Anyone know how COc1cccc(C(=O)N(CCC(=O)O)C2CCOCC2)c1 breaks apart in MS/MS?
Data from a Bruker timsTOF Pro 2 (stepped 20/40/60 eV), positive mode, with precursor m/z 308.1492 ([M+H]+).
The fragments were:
[Mz: 77.0387 relInt: 27 ann: C6H5+, Mz: 85.0647 relInt: 3 ann: C5H9O+, Mz: 92.0258 relInt: 18 ann: C6H4O+, Mz: 107.0499 relInt: 25 ann: C7H7O+, Mz: 114.0916 relInt: 8 ann: C6H12NO+, Mz: 129.0700 relInt: 3, Mz: 135.0446 relInt: 100 ann: C8H7O2+]
CCS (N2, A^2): 169.5
